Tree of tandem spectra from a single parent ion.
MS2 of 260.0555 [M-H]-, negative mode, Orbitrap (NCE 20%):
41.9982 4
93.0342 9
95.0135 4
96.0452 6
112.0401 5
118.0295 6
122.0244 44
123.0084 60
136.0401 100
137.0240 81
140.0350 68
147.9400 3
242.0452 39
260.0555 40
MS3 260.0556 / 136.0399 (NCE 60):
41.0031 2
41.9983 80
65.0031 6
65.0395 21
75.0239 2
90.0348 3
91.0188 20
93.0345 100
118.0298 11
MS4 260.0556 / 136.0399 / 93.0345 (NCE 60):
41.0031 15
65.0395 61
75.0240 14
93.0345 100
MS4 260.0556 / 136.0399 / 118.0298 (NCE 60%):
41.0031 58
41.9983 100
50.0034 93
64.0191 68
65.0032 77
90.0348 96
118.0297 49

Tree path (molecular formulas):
C13H10NO5-, minus C6H4O3 gives C7H6NO2-, minus CHNO gives C6H5O-
C13H10NO5-, minus C6H4O3 gives C7H6NO2-, minus H2O gives C7H4NO-
formula	C13H11NO5
name	(+)-DHMEQ
smiles	O=C(NC1=CC(=O)C2OC2C1O)c1ccccc1O
